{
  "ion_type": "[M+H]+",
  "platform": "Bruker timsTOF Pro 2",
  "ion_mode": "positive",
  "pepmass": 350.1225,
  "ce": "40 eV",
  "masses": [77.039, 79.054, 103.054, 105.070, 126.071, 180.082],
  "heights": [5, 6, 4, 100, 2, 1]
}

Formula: C18H20FNO3S
Smiles: Cc1ccc(F)c(NC(=O)CCS(=O)(=O)Cc2cccc(C)c2)c1
